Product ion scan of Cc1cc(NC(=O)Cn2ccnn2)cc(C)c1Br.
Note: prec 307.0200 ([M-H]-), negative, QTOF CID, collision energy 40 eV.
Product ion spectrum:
[78.919,100]
[197.993,8]
[222.989,6]
[68.026,5]
[252.998,2]
[159.067,2]
